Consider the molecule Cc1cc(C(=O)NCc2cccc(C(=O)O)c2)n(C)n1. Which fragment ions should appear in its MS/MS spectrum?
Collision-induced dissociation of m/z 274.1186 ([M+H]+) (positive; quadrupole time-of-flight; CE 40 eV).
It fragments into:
77.0389 = 9 (C6H5+), 79.0543 = 8 (C6H7+), 89.0389 = 4 (C7H5+), 91.0548 = 4 (C7H7+), 97.0767 = 20 (C5H9N2+), 107.0500 = 12 (C7H7O+), 109.0404 = 2 (C5H5N2O+), 119.0500 = 2 (C8H7O+), 123.0560 = 24 (C6H7N2O+), 135.0449 = 100 (C8H7O2+), 256.1089 = 2 (C14H14N3O2+)
Collision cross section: 167.0
